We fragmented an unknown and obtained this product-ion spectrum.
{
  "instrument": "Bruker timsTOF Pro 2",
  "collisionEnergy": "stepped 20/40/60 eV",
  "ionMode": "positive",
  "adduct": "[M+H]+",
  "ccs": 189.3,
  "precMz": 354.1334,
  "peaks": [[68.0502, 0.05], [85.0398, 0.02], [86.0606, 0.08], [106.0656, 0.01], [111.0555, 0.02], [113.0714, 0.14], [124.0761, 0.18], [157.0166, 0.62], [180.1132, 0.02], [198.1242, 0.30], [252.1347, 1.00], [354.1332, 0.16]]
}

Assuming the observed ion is [M+H]+, M is 354.1334 - 1.0073 = 353.1261 Da.
Elemental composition C15H20ClN5O3 (+1.9 ppm, RDBE 8), picked from 75 formulas within 10 ppm.
Assigned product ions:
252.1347 C12H18N3O3+, loss of C3H3ClN2
198.1242 C9H16N3O2+, loss of C6H5ClN2O
157.0166 C6H6ClN2O+, loss of C9H15N3O2
124.0761 C7H10NO+, loss of C8H11ClN4O2
113.0714 C5H9N2O+, loss of C10H12ClN3O2
86.0606 C4H8NO+, loss of C11H13ClN4O2
68.0502 C4H6N+, loss of C11H15ClN4O3
Fragment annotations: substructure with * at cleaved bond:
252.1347 *CCC(=O)N1CC(O)C(Oc2cnn(CC)c2)C1
198.1242 *N1CC(O)C(Oc2cnn(CC)c2)C1
157.0166 *C(=O)CCn1cc(Cl)cn1
113.0714 *Oc1cnn(CC)c1
The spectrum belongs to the C15H20ClN5O3 compound CCn1cc(OC2CN(C(=O)CCn3cc(Cl)cn3)CC2O)cn1.
